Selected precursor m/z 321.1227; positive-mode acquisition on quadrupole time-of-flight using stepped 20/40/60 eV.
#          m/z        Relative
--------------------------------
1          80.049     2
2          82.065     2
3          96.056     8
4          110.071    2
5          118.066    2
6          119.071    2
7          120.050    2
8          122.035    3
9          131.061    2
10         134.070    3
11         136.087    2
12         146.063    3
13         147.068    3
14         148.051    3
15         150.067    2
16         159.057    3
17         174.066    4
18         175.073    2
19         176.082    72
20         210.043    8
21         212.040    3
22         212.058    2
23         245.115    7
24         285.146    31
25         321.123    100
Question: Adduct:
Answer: [M+H]+
Question: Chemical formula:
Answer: C14H17ClN6O
Question: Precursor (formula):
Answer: C14H18ClN6O+
Question: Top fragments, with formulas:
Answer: 285.146 C14H17N6O+, 245.115 C11H13N6O+, 210.043 C9H9ClN3O+, 176.082 C9H10N3O+, 174.066 C9H8N3O+, 96.056 C4H6N3+
Question: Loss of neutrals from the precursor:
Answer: ClH (hydrogen chloride) to 285.146
Question: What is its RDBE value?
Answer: 9
Question: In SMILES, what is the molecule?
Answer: [nH]1ncc(N2CCC(c3nncn3C3CC3)CC2)c(Cl)c1=O
